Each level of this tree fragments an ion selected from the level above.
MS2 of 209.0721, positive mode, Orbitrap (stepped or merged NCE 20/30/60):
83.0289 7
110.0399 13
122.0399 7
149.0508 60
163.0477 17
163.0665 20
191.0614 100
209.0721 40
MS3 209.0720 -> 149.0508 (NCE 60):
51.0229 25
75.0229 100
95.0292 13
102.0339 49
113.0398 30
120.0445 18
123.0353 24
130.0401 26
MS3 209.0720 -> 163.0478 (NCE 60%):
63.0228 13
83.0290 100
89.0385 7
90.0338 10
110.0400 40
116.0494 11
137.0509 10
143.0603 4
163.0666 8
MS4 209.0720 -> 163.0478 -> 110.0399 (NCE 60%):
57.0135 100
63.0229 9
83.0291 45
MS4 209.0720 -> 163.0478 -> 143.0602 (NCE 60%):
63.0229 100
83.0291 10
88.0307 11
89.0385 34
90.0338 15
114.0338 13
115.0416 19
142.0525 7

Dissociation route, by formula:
C10H10FN2O2+ -(C2H4O2)-> C8H6FN2+
- Ionization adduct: [M+H]+
- What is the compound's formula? C10H9FN2O2
- Compound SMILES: C(=O)(O)CCc1nc2c(F)cccc2[nH]1
